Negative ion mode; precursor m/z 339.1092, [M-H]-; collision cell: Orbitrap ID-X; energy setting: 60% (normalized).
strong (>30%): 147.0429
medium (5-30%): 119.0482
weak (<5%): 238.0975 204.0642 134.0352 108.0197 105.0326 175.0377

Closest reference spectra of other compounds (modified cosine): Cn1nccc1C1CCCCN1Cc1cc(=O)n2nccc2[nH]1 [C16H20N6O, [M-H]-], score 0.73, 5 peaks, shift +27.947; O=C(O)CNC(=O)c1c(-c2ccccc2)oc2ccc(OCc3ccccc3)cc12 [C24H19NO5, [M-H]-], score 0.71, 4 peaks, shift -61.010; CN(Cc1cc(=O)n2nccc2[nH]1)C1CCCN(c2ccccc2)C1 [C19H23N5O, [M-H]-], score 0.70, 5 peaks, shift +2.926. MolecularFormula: C17H16N4O4. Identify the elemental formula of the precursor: C17H15N4O4-. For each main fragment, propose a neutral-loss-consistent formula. 238.0975 C14H12N3O-, 147.0429 C7H5N3O-, 119.0482 C6H5N3-. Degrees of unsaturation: 12. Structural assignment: C(Cc1cc(=O)c(C(=O)NCC(=O)O)c2nc[nH]n12)c1ccccc1. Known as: Enarodustat.
